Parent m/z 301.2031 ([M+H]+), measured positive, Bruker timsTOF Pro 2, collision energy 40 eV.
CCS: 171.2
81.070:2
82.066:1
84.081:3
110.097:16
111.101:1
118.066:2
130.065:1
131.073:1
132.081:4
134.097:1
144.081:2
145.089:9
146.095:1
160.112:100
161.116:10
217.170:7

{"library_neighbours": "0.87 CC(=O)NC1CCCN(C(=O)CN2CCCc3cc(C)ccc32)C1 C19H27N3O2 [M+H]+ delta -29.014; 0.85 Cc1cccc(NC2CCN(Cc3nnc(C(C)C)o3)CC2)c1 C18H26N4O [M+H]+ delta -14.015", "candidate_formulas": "C14H25FN4O2 (-1.1 ppm), C9H26ClFN8 (+1.7 ppm), C17H24N4O (+2.7 ppm), C11H26F2N4O3 (-4.9 ppm), C16H28O5 (+7.2 ppm); 11 CHNOPSFCl formulas within 10 ppm", "formula": "C17H24N4O", "fragments": "217.170 C14H21N2+; 160.112 C11H14N+; 145.089 C10H11N+; 132.081 C9H10N+; 110.097 C7H12N+", "diagnostic_ions": "84.081 = tetrahydropyridinium (piperidine type)", "groups": "tertiary amine; aniline nitrogen; benzene ring; piperidine", "smiles": "Cc1nnc(C(C)N2CCC(Nc3ccccc3C)CC2)o1"}
